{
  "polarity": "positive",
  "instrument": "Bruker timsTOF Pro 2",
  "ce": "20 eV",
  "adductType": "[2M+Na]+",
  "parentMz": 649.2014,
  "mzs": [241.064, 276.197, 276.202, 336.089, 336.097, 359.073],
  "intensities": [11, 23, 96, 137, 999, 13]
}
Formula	C16H15N3O4
Rdbe	11
